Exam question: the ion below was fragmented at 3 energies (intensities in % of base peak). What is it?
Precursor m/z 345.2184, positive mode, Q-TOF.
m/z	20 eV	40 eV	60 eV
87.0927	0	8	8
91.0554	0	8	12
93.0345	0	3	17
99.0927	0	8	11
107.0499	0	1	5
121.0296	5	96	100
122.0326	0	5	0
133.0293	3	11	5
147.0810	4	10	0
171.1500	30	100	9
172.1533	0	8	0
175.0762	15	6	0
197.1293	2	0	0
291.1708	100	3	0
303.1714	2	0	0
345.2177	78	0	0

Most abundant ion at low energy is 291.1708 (C16H23N2O3+); at high energy it is 121.0296 (C7H5O2+).
Adduct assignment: [M+H]+
What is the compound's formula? C20H28N2O3
Compound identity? 1-[2-(cyclopropylmethoxy)benzoyl]-4-(oxan-4-yl)piperazine
Translate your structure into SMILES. O=C(c1ccccc1OCC1CC1)N1CCN(C2CCOCC2)CC1
